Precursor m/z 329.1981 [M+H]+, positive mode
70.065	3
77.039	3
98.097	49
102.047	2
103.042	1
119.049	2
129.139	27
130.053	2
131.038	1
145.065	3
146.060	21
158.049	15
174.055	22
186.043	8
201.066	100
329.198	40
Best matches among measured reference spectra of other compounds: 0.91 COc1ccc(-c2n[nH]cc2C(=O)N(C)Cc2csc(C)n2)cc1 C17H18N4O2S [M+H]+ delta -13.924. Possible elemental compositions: C18H24N4O2 (+2.7 ppm), C13H30FN2O4P (-5.8 ppm), C12H29ClN4O4 (+9.4 ppm); 29 CHNOPSFCl formulas within 10 ppm. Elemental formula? C18H24N4O2. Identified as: 3-(4-methoxyphenyl)-N-methyl-N-(1-methylpiperidin-4-yl)-1H-pyrazole-4-carboxamide. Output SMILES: COc1ccc(-c2n[nH]cc2C(=O)N(C)C2CCN(C)CC2)cc1. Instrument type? Bruker timsTOF Pro 2. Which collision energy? 20/40/60 eV combined. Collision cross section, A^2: 180.4.
